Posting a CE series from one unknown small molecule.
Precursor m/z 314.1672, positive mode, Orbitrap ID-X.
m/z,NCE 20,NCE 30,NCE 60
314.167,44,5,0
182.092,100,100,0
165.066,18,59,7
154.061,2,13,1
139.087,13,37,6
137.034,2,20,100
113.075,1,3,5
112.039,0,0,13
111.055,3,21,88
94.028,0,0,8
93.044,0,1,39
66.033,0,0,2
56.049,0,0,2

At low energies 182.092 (C8H12N3O2+) dominates the spectrum; 137.034 (C6H5N2O2+) does so at high energies.
Adduct: [M+H]+
Fragments: 182.092 C8H12N3O2+, 165.066 C8H9N2O2+, 154.061 C6H8N3O2+, 139.087 C7H11N2O+, 137.034 C6H5N2O2+, 111.055 C5H7N2O+, 93.044 C5H5N2+
Formula: C15H21F2N3O2
Smiles: CCOc1cccc(NC(=O)NC2(C)CCC(F)(F)CC2)n1
